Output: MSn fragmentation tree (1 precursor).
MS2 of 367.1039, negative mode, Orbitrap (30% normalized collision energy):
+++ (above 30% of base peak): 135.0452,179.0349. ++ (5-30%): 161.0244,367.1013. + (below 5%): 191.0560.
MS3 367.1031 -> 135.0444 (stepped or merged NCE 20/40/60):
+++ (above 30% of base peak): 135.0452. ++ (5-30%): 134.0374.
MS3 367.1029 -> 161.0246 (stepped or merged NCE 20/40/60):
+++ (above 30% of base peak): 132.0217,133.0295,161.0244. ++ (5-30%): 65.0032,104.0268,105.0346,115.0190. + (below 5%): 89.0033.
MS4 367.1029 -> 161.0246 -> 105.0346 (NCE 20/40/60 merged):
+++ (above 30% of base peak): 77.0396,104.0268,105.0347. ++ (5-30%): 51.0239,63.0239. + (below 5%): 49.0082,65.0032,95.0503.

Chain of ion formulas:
C17H19O9- -(C9H12O7)-> C8H7O2-
C17H19O9- -(C8H14O6)-> C9H5O3- -(C2O2)-> C7H5O-
{"adduct": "[M-H]-", "formula": "C17H20O9", "class": "Alcohols and polyols", "smiles": "COC(=O)C1(O)CC(O)C(O)C(OC(=O)C=Cc2ccc(O)c(O)c2)C1", "name": "Methyl chlorogenate"}
